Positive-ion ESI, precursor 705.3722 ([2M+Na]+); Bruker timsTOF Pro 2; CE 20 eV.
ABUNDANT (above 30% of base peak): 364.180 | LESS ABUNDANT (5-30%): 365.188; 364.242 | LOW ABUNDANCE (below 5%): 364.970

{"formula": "C20H24FN3O"}
